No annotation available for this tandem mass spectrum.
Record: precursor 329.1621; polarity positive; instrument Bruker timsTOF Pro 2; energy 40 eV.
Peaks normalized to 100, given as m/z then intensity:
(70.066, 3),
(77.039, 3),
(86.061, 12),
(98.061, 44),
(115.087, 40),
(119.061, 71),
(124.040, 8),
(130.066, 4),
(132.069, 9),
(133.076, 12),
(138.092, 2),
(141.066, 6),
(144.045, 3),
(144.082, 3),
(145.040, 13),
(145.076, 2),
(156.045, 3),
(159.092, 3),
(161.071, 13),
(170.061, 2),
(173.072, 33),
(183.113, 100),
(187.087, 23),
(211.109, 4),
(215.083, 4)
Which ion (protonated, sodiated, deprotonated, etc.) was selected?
[M+H]+
What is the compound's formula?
C17H20N4O3
Give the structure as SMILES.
NC(=O)C1CCN(C(=O)CCCc2nc(-c3ccccc3)no2)C1
